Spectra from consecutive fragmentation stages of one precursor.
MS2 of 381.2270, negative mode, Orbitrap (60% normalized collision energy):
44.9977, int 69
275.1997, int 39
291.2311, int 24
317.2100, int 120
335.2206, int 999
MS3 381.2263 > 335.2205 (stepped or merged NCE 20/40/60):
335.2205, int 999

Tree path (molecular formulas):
C21H33O6- -(CH2O2)-> C20H31O4-
{"adduct": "[M+HCOO]-", "formula": "C20H32O4", "name": "Dihydroagathic acid", "smiles": "C=C1CCC2C(C)(C(=O)O)CCCC2(C)C1CCC(C)CC(=O)O", "reported_from": "Pinus sylvestris, Pinus merkusii, Pinus nigra, Juniperus formosana, among others"}
